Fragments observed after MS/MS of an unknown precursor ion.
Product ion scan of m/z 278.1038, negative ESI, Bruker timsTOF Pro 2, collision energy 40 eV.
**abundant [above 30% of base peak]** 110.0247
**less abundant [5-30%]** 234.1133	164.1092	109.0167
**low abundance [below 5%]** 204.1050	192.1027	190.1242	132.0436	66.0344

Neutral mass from [M-H]-: 278.1038 + 1.0073 = 279.1111 Da.
Tolerance 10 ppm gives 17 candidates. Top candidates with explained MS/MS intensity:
C14H17NO5 +1.4 ppm, 100%
C12H19F2NO2S +2.2 ppm, 98%
C15H13N5O -3.3 ppm, 91%
C8H18N5O4P +5.1 ppm, 100%
Equal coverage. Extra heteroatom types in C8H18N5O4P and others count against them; C14H17NO5 stands (+1.4 ppm, RDBE 7).
Interpretation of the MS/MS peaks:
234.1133 C13H16NO3-, loss of carbon dioxide (CO2)
164.1092 C10H14NO-, loss of C4H2O4
110.0247 C5H4NO2-, loss of C9H12O3
109.0167 C5H3NO2-, loss of C9H13O3
66.0344 C4H4N-, loss of C10H12O5
Substructure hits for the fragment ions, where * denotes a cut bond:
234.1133 *c1ccc(C(=O)NC2CCCC3OCCC23)o1
110.0247 *NC(=O)c1ccc(*)o1
109.0167 *NC(=O)c1ccc(*)o1
Confirmed: O=C(O)c1ccc(C(=O)NC2CCCC3OCCC23)o1 (C14H17NO5).
